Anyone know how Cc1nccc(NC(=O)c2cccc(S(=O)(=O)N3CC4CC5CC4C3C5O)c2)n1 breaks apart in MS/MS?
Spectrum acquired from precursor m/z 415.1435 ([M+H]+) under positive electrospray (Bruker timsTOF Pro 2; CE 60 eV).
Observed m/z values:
65.0395 0.053 | 70.0297 0.053 | 77.0393 0.149 | 91.0549 0.089 | 93.0342 0.078 | 93.0707 0.061 | 104.0261 0.101 | 105.0341 0.251 | 111.0558 0.277 | 115.0548 0.048 | 120.0814 0.083 | 121.0290 1.000 | 136.0513 0.183 | 149.0352 0.149 | 168.9958 0.096 | 171.0562 0.147 | 184.9908 0.185 | 213.0902 0.102 | 234.0223 0.070 | 252.0330 0.085
Collision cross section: 200.3
